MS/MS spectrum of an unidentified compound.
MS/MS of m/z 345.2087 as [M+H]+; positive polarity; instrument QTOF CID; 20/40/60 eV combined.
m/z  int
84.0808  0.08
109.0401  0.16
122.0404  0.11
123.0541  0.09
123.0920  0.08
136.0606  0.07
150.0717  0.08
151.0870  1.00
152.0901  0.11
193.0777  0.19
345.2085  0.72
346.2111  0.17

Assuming [M+H]+, what neutral mass results? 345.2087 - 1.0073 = 344.2014 Da.
10 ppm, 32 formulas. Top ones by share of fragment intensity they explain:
C19H25FN4O +0.5 ppm, 79%
C14H28N6O2S +5.7 ppm, 75%
C16H29FN4OS -9.3 ppm, 76%
C19H25FN4O (+0.5 ppm, RDBE 9) gives the best fit to the product ions.
Fragment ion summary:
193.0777 C10H10FN2O+, loss of C9H16N2
151.0870 C8H11N2O+, loss of C11H15FN2
150.0717 C9H9FN+, loss of C10H17N3O
123.0541 C6H7N2O+, loss of C13H19FN2
122.0404 C7H5FN+, loss of C12H21N3O
109.0401 C5H5N2O+, loss of C14H21FN2
84.0808 C5H10N+, loss of C14H16FN3O; tetrahydropyridinium (piperidine type)
In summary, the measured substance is Cc1n[nH]c(C(C)C)c1C(=O)N1CCC(Nc2ccccc2F)CC1, of composition C19H25FN4O.
